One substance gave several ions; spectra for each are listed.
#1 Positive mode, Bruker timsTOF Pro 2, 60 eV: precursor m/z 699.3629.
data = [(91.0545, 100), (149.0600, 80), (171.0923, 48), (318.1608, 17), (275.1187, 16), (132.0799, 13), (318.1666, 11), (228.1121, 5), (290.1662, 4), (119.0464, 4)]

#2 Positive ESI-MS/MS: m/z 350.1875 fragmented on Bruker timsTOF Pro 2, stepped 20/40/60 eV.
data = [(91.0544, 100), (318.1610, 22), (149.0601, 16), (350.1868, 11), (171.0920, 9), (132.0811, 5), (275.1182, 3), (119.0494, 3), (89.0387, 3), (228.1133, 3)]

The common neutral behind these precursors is 349.1778 from 699.3629 as [2M+H]+; 349.1802 from 350.1875 as [M+H]+.
{"formula": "C21H23N3O2", "fragments": "from the [2M+H]+ precursor, 318.1608 C20H20N3O+; 275.1187 C18H15N2O+; 171.0923 C11H11N2+; 149.0600 C9H9O2+; 91.0545 C7H7+", "smiles": "COCc1ccc(C(=O)N(C)Cc2cnn(Cc3ccccc3)c2)cc1", "name": "N-[(1-benzyl-1H-pyrazol-4-yl)methyl]-4-(methoxymethyl)-N-methylbenzamide"}
